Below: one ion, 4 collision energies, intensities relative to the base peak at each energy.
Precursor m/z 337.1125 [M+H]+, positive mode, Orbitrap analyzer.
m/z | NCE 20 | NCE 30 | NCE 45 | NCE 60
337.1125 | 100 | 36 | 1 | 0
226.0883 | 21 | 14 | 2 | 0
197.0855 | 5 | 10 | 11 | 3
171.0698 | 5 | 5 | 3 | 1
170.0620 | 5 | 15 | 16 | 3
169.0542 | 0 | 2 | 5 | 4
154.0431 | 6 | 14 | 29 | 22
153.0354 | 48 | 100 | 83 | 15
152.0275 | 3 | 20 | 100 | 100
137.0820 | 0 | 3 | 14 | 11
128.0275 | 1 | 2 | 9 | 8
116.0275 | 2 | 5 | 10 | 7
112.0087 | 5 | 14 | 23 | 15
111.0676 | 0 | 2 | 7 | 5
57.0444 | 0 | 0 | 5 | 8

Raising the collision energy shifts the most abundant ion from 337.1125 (C15H18FN4O2S+) to 152.0275 (C6H6N3S+).
Fragmentation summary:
197.0855 C8H13N4S+, 170.0620 C8H9FNO2+, 154.0431 C6H8N3S+, 152.0275 C6H6N3S+, 112.0087 C4H4N2S+
What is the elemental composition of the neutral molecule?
C15H17FN4O2S
Candidate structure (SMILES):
Cc1nnc(N2CC(NC(=O)C(C)Oc3ccccc3F)C2)s1
